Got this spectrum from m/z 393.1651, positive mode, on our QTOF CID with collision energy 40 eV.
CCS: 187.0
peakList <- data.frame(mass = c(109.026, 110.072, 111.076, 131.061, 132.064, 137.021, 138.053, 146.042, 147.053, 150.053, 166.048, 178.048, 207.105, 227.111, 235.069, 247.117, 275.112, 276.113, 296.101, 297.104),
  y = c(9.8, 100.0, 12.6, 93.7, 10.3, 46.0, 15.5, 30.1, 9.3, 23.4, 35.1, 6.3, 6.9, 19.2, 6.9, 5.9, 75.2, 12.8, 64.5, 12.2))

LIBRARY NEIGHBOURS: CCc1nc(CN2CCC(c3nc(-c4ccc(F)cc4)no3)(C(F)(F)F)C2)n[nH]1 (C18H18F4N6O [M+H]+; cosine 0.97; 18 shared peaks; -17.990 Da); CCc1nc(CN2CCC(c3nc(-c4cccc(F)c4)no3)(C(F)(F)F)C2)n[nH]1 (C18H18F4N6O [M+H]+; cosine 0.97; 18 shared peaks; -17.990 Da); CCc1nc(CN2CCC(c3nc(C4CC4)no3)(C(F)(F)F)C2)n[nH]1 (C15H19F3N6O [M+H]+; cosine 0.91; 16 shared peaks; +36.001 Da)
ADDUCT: [M+H]+
FORMULA: C18H19F3N6O
FRAGMENTS: 296.101 C14H13F3N3O+; 235.069 C12H9F2N2O+; 227.111 C10H13F2N4+; 150.053 C6H7F3N+; 138.053 C5H7F3N+; 131.061 C8H7N2+; 110.072 C5H8N3+; 109.026 C4H4F3+
SMILES: CCc1nc(CN2CCC(c3nc(-c4ccccc4)no3)(C(F)(F)F)C2)n[nH]1
